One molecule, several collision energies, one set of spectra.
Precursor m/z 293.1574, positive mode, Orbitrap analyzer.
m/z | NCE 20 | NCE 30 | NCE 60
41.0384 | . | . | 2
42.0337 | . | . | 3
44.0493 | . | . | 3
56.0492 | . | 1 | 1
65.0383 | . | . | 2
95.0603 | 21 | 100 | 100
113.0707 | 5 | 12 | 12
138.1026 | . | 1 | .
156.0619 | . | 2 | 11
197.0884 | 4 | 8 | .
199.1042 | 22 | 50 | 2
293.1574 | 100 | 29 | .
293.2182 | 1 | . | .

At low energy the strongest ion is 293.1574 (C15H19F2N4+), but at high energy 95.0603 (C5H7N2+) outgrows it.
{"adduct": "[M+H]+", "fragments": "199.1042 C10H13F2N2+; 156.0619 C8H8F2N+; 95.0603 C5H7N2+", "formula": "C15H18F2N4", "smiles": "Cc1cc(CN2CCN(c3cccc(F)c3F)CC2)n[nH]1"}
